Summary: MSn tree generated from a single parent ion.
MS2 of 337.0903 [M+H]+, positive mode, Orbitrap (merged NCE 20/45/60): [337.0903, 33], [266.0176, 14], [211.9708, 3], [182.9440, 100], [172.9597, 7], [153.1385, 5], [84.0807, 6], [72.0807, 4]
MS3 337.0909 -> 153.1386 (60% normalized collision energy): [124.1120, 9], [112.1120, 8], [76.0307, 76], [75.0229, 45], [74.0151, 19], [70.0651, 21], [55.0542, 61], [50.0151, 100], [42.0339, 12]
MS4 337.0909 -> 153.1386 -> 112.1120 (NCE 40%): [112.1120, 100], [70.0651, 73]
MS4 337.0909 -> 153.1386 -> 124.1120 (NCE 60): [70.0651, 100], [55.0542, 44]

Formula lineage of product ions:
C16H22BrN2O+ -(C7H5BrO)-> C9H17N2+ -(C2H3N)-> C7H14N+
C16H22BrN2O+ -(C7H5BrO)-> C9H17N2+ -(CH3N)-> C8H14N+
Q: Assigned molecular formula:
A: C16H21BrN2O
Q: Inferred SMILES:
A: c1(C(=O)N2CCC(N3CCCC3)CC2)cccc(Br)c1
